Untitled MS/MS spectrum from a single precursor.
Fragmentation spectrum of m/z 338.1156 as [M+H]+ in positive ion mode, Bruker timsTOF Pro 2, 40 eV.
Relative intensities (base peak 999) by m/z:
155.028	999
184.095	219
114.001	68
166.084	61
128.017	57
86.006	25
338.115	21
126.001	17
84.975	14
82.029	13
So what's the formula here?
C13H18F3N3O2S
Name:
{1-[3-methyl-5-(methylamino)-1,2-thiazole-4-carbonyl]-4-(trifluoromethyl)piperidin-4-yl}methanol
Enter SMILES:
CNc1snc(C)c1C(=O)N1CCC(CO)(C(F)(F)F)CC1
